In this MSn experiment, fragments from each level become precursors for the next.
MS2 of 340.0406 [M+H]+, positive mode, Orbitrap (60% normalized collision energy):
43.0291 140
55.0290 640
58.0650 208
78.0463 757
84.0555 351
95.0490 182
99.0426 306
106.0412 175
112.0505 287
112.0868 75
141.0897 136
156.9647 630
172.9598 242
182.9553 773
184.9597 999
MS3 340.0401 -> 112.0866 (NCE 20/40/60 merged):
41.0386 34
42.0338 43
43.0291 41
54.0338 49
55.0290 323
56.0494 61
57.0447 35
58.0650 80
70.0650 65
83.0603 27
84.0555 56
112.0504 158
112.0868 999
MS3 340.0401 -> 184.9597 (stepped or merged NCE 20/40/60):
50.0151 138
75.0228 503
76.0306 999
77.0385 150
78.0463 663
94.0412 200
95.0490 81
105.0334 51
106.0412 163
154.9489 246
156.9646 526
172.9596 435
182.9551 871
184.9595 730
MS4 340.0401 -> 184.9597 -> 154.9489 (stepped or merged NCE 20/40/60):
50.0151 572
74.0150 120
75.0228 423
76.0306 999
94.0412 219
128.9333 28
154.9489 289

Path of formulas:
C12H15BrN5O2+ -(C5H9N5O)-> C7H6BrO+ -(CH2O)-> C6H4Br+
formula: C12H14BrN5O2
smiles: c1(NC(=O)COc2ccc(Br)cc2)nnnn1CCC
